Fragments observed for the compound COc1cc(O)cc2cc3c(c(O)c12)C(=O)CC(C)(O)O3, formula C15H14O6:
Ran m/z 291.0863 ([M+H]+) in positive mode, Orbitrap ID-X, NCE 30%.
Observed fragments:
**tall, >30%** 231.0656 [C13H11O4+] / 233.0449 [C12H9O5+] / 249.0760 [C13H13O5+]
**medium, 5-30%** 207.0656 [C11H11O4+] / 273.0764 [C15H13O5+] / 291.0869 [C15H15O6+]
